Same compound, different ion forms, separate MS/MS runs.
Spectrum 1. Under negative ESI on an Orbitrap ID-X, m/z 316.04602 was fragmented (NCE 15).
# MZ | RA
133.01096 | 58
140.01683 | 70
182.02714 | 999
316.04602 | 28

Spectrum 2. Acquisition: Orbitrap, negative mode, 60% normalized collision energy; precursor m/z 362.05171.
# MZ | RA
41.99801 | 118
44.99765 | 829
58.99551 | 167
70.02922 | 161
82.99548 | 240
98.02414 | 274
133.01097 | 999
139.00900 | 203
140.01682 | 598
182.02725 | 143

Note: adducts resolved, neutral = 317.0533 from 316.04602 as [M-H]-; 317.0535 from 362.05171 as [M+HCOO]-.
Q: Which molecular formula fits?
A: C16H15NO2S2
Q: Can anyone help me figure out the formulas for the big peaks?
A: from the [M-H]- precursor, 182.02714 C8H8NO2S-, 140.01683 C6H6NOS-, 133.01096 C8H5S-
Q: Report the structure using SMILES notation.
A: CC(O)(CNC(=O)c1ccsc1)c1cc2ccccc2s1
